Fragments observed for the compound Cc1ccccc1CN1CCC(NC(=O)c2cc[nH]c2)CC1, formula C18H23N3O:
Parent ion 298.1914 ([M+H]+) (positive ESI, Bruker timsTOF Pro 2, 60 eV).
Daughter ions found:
#m/z,RelativeIntensity,ion
77.0396,25,C6H5+
79.0550,18,C6H7+
94.0293,34,C5H4NO+
103.0549,18,C8H7+
105.0705,100,C8H9+
Ion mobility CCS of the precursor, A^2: 172.2
